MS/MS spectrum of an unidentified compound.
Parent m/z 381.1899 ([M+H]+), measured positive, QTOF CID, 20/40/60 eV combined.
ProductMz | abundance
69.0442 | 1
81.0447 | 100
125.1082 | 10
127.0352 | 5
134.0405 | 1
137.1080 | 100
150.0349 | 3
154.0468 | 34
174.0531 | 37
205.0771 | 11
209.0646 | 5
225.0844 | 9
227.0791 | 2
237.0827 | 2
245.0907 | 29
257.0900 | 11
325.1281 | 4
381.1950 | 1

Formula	C19H23F3N4O
Smiles	CC(C)(C)n1cc(CNC2CCN(c3ccccc3C(F)(F)F)C2=O)cn1
